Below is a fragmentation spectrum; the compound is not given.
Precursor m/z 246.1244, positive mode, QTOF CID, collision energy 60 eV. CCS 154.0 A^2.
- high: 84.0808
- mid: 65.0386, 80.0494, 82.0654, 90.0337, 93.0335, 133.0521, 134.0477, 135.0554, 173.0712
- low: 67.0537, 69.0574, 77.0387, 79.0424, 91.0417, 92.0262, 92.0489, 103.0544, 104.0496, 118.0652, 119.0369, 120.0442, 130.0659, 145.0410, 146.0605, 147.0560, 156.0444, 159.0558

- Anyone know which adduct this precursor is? [M+H]+
- Based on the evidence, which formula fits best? C13H15N3O2
- Proposed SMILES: O=C1NCCCCC1Nc1nc2ccccc2o1
